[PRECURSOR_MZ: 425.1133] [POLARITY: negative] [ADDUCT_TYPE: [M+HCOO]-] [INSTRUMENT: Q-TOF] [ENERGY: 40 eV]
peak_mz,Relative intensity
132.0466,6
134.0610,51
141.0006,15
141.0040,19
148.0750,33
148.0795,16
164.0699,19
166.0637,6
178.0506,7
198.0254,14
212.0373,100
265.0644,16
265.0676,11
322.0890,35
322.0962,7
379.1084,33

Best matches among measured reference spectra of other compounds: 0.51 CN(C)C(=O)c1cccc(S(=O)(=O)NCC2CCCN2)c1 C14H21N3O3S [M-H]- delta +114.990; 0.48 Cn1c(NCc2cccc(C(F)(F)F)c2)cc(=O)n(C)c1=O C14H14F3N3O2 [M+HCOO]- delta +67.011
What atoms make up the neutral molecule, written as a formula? C16H20N4O5S
Major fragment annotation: 322.0890 C14H16N3O4S-, 212.0373 C9H10NO3S-, 134.0610 C8H8NO-
Unsaturation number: 9
Molecular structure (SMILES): CNC(=O)c1ccc(S(=O)(=O)N2CC(OC)CC2c2nc(C)no2)cc1
